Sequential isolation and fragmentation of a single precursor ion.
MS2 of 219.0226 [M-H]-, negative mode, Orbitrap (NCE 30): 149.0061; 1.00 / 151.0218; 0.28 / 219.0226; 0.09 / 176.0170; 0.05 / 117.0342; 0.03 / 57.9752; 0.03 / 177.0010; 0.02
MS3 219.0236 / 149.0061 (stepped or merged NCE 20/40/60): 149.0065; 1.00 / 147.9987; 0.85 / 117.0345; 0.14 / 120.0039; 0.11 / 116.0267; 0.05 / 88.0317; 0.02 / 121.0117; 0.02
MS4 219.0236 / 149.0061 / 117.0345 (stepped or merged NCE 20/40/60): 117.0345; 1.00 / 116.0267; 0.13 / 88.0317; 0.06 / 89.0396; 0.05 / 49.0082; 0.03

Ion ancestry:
C10H7N2O2S-, minus C2H2N2O gives C8H5OS-, minus S gives C8H5O-
1. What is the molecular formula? C10H8N2O2S
2. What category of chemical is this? Benzenoids > Phenols > 1-hydroxy-2-unsubstituted benzenoids
3. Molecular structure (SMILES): O=C1N=C(N)SC1=Cc1ccc(O)cc1
4. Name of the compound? Z-5-(4-Hydroxybenzylidene)-2-imino-1,3-thiazolidin-4-one
